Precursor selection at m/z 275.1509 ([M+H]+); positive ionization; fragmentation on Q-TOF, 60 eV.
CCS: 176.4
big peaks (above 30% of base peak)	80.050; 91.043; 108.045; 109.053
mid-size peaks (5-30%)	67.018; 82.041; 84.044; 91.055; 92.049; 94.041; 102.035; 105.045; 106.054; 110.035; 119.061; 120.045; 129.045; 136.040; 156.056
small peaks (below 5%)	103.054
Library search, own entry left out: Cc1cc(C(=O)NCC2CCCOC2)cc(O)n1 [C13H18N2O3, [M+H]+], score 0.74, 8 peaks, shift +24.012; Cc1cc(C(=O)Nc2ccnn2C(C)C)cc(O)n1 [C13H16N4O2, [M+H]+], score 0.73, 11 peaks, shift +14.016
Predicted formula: C14H18N4O2
Which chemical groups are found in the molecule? amide, pyridine, pyrazole
Candidate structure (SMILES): c1c(C(=O)Nc2cnn(C(C)(C)C)c2)cc(C)nc1O
